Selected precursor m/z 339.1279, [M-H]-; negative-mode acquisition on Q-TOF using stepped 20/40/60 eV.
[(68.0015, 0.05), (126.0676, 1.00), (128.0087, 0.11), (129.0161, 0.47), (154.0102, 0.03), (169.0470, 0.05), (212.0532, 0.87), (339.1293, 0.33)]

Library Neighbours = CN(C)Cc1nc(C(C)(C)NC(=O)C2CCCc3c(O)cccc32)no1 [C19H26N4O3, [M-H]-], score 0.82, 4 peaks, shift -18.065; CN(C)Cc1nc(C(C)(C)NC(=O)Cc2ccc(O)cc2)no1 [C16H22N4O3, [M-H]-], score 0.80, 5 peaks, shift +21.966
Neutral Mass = 340.1347
Candidate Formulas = C10H24N6O3S2 (+0.1 ppm), C15H18F2N4O3 (+1.4 ppm), C15H27ClFO3P (-5.5 ppm), C17H25ClN2OS (-7.2 ppm); 58 CHNOPSFCl formulas within 10 ppm
Formula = C15H18F2N4O3
Fragments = 212.0532 C10H8F2NO2-; 129.0161 C6H3F2O-; 126.0676 C5H8N3O-; 68.0015 C2N2O-
Rdbe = 8
Smiles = CN(C)Cc1nc(C(C)(C)NC(=O)c2cc(F)c(O)c(F)c2)no1
Name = N-(2-{5-[(dimethylamino)methyl]-1,2,4-oxadiazol-3-yl}propan-2-yl)-3,5-difluoro-4-hydroxybenzamide
